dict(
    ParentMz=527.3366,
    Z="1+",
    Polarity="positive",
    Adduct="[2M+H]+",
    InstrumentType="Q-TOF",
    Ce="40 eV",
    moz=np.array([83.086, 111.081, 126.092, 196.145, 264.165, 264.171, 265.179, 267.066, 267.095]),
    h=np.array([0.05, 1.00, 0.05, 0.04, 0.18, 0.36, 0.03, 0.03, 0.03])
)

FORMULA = C14H21N3O2
GROUPS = amide
SMILES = CCCC1(C(=O)N(C)Cc2noc(C3CC3)n2)CC1
